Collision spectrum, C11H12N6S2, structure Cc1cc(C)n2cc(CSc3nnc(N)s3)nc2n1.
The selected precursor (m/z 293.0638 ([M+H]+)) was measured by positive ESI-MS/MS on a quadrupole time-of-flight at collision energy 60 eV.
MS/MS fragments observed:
107.061   0.68
119.062   0.05
120.058   0.15
133.077   0.05
134.072   1.00
148.088   0.37
160.088   0.57
192.060   0.09
